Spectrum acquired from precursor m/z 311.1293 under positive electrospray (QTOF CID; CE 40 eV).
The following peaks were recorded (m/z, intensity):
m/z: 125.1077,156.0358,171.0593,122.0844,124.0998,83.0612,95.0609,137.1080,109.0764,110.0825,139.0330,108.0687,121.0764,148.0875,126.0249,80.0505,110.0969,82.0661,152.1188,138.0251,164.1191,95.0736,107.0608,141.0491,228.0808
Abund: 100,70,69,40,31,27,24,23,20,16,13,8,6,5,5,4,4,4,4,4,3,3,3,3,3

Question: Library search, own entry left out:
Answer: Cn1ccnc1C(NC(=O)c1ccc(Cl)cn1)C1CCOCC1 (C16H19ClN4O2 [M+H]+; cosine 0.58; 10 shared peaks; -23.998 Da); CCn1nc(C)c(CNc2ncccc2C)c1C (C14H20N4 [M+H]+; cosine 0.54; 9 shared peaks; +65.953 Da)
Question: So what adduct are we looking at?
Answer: [M+H]+
Question: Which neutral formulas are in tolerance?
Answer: C12H18N6O2S (+2.7 ppm), C9H17ClF2N8 (-4.0 ppm), C9H16F2N6O4 (+6.2 ppm), C14H19ClN4O2 (+7.6 ppm), C14H18F4O3 (+9.1 ppm); 43 CHNOPSFCl formulas within 10 ppm
Question: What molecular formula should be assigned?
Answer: C12H18N6O2S
Question: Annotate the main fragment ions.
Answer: 171.0593 C7H11N2OS+; 139.0330 C6H7N2S+; 125.1077 C7H13N2+; 124.0998 C7H12N2+; 122.0844 C7H10N2+; 110.0825 C6H10N2+; 109.0764 C6H9N2+; 83.0612 C4H7N2+
Question: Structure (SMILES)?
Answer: CC(C)c1cnc(S(=O)(=O)Cc2nnnn2C2CC2)n1C
